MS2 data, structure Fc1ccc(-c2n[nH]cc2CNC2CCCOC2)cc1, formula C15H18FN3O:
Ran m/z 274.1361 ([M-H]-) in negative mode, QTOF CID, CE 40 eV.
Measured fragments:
125.037 39, 133.047 33, 145.046 113, 146.043 37 [C9H5FN-], 161.052 110 [C9H6FN2-], 173.052 632 [C10H6FN2-], 174.059 999 [C10H7FN2-], 274.137 55 [C15H17FN3O-]
